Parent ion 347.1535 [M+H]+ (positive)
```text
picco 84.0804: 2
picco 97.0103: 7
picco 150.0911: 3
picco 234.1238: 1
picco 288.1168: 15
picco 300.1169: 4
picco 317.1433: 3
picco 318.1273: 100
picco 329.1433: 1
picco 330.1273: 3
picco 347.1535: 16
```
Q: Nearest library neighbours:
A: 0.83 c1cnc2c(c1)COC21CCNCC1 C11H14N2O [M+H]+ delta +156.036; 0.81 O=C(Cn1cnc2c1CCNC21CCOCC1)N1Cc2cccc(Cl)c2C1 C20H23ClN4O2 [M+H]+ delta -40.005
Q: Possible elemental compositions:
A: C17H22N4O2S (-0.4 ppm), C16H26O6S (+3.5 ppm), C12H26O11 (-3.7 ppm), C14H29ClFO4P (-4.0 ppm); 33 CHNOPSFCl formulas within 5 ppm
Q: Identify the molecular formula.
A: C17H22N4O2S
Q: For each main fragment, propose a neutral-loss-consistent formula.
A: 318.1273 C16H20N3O2S+, 288.1168 C15H18N3OS+, 97.0103 C5H5S+
Q: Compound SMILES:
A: O=C(CN1CCc2[nH]cnc2C12CCOCC2)NCc1cccs1
Q: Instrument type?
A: Orbitrap ID-X
Q: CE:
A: NCE 30
